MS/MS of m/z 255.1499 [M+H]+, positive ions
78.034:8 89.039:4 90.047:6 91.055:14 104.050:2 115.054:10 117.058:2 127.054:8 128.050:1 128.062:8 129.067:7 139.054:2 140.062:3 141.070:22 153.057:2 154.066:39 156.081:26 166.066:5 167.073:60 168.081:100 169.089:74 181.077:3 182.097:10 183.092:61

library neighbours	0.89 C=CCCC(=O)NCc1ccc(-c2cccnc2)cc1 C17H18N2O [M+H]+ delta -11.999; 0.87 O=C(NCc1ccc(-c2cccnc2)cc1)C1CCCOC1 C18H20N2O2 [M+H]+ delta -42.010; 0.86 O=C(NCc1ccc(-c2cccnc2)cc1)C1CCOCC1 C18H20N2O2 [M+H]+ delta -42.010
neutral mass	254.1419
formula	C16H18N2O
smiles	c1(-c2cccnc2)ccc(CNC(=O)C(C)C)cc1
instrument	Bruker timsTOF Pro 2
collision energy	60 eV
ccs	171.9
